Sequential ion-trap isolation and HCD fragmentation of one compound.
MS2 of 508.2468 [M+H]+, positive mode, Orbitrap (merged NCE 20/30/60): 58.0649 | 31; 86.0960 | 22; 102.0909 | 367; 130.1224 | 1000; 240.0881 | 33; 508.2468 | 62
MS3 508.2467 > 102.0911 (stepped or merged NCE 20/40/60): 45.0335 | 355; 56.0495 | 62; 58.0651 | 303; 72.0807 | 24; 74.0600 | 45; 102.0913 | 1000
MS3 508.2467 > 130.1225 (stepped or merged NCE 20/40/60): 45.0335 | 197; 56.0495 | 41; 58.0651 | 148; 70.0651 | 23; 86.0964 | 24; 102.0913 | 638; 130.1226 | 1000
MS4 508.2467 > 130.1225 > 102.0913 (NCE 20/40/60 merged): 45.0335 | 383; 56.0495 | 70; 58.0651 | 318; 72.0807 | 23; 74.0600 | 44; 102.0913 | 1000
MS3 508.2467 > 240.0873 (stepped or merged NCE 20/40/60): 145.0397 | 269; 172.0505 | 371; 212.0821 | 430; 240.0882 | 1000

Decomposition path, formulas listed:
C26H31FN7O3+ -(C21H19FN6O2)-> C5H12NO+
C26H31FN7O3+ -(C19H15FN6O2)-> C7H16NO+ -(C2H4)-> C5H12NO+
C26H31FN7O3+ -(C14H21FN2O2)-> C12H10N5O+
1. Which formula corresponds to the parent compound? C26H30FN7O3
2. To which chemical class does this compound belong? Diazanaphthalenes / Benzodiazines
3. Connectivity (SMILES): CCN(CCO)CCCOc1ccc2c(Nc3cc(CC(=O)Nc4cccc(F)c4)[nH]n3)ncnc2c1
4. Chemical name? barasertib-HQPA
